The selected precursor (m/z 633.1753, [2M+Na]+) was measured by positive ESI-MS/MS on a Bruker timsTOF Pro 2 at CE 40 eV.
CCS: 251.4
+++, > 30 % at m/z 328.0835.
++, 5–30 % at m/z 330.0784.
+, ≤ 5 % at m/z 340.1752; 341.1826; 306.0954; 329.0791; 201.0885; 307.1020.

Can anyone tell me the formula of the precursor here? C30H32Cl2N6NaO4+. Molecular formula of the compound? C15H16ClN3O2. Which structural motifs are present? amide, benzene ring, pyrrolidine, imidazole, aryl chloride. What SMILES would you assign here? Cn1cnc(C(=O)N2CCC(Oc3ccccc3Cl)C2)c1. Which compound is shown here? 4-[3-(2-chlorophenoxy)pyrrolidine-1-carbonyl]-1-methyl-1H-imidazole.
